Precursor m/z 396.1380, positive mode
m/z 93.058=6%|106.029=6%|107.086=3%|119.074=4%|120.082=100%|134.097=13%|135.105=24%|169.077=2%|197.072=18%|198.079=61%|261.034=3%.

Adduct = [M+H]+
Neutral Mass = 395.1304
Formula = C21H21N3O3S
Precursor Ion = C21H22N3O3S+
Fragments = 198.079 C12H10N2O+, 135.105 C9H13N+, 120.082 C8H10N+
Groups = amide, aniline nitrogen, sulfonamide, benzene ring, pyridine
Smiles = CC(C)c1ccc(NS(=O)(=O)c2ccc(NC(=O)c3ccncc3)cc2)cc1
Instrument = Bruker timsTOF Pro 2
Collision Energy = 40 eV
Ccs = 192.4
